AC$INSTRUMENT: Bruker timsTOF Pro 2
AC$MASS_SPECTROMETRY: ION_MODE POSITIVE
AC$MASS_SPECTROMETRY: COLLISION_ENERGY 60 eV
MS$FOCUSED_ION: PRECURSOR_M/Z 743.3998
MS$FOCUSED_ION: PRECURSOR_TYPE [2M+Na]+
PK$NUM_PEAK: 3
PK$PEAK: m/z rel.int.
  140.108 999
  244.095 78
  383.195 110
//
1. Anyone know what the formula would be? C20H28N2O4
2. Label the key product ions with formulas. 383.195 C20H28N2NaO4+, 244.095 C12H15NNaO3+, 140.108 C8H14NO+
3. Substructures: ester, amide, lactam, benzene ring
4. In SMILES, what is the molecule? CC(C)(C)C(=O)Nc1cccc(C(=O)OCCN2CCCCCC2=O)c1
